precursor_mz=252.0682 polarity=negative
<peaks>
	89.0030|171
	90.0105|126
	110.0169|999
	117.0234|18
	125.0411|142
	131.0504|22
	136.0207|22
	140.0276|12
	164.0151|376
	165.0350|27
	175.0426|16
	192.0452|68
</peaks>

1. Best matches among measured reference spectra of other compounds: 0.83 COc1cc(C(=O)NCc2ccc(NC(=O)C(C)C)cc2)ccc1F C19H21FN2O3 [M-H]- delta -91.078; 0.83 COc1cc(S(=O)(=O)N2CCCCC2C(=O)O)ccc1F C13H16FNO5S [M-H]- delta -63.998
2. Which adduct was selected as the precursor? [M-H]-
3. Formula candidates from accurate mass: C12H12FNO4 (+1.7 ppm), C10H14F3NOS (+2.6 ppm), C9H13F2NO5 (-2.8 ppm), C8H17ClN3O2P (+3.1 ppm), C10H12ClN5O (+9.6 ppm); 19 CHNOPSFCl formulas within 10 ppm
4. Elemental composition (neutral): C12H12FNO4
5. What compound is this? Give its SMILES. C1CC1(NC(=O)c1ccc(F)c(OC)c1)C(=O)O
6. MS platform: Bruker timsTOF Pro 2
7. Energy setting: 40 eV
8. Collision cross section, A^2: 158.9
